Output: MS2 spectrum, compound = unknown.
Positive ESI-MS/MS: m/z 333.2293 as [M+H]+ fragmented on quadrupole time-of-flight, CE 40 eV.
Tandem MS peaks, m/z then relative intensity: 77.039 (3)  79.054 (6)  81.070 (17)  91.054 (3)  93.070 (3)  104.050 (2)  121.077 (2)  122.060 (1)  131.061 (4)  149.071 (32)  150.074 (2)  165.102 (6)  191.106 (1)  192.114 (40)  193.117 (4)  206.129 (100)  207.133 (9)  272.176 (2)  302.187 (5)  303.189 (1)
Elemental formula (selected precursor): C18H29N4O2+. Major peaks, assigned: 206.129 C11H16N3O+, 192.114 C10H14N3O+, 165.102 C9H13N2O+, 149.071 C8H9N2O+, 81.070 C6H9+. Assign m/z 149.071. C8H9N2O+. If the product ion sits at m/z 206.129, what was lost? C7H13NO. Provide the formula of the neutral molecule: C18H28N4O2. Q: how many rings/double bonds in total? 7. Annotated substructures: amide; tertiary amine; pyrimidine. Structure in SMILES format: CC(C)c1ncncc1C(=O)N1CCN(C)C2(CCOCC2)CC1.
